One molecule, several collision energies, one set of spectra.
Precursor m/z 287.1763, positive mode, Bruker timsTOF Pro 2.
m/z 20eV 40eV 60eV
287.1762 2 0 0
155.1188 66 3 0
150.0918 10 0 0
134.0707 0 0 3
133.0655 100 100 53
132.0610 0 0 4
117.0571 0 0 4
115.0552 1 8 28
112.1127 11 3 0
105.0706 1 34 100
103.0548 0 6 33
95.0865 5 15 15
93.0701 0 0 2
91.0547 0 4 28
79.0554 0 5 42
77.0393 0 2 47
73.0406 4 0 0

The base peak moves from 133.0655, C9H9O+, at the lowest energy to 105.0706, C8H9+, at the highest.
Q: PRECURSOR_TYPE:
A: [M+H]+
Q: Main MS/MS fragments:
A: 155.1188 C8H15N2O+; 150.0918 C9H12NO+; 133.0655 C9H9O+; 115.0552 C9H7+; 112.1127 C7H14N+; 105.0706 C8H9+; 103.0548 C8H7+; 95.0865 C7H11+
Q: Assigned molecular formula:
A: C17H22N2O2
Q: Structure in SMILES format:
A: O=C(NCC1CC=CCC1)NC1c2ccccc2CC1O
